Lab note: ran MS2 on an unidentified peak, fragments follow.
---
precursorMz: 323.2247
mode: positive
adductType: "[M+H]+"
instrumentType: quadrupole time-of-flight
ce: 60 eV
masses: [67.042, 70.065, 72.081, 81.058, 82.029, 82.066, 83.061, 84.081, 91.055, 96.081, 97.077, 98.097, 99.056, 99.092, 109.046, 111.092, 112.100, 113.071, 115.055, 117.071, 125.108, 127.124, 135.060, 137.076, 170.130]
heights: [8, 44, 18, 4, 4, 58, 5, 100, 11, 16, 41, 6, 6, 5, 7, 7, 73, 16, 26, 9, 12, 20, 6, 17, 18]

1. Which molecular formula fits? C17H27FN4O
2. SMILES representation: Cc1cc(F)ccc1CCNC(=O)NCC1CN(C)CCN1C
